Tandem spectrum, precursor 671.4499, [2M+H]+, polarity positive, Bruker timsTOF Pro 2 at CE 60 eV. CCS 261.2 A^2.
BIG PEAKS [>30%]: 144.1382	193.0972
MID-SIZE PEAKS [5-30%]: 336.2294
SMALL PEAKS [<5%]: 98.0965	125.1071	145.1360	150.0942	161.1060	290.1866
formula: C18H29N3O3
smiles: CCOCC1CCCN(C(=O)c2c(C)nc(C(C)(C)C)[nH]c2=O)C1
name: 2-tert-butyl-5-[3-(ethoxymethyl)piperidine-1-carbonyl]-6-methyl-3,4-dihydropyrimidin-4-one
